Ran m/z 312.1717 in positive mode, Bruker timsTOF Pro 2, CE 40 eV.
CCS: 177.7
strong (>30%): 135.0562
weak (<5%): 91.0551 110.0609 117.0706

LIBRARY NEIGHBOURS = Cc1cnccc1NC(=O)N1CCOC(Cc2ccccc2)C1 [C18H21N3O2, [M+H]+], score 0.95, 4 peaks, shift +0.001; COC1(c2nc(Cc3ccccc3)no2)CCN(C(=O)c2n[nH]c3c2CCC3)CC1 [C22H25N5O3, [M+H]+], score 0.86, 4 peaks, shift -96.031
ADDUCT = [M+H]+
FORMULA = C18H21N3O2
FRAGMENTS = 135.0562 C7H7N2O+, 117.0706 C9H9+
DIAGNOSTIC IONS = 91.0551 = benzyl/tropylium
SMILES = O1CCN(C(=O)Nc2ccnc(C)c2)CC1Cc1ccccc1
NAME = 2-benzyl-N-(2-methylpyridin-4-yl)morpholine-4-carboxamide
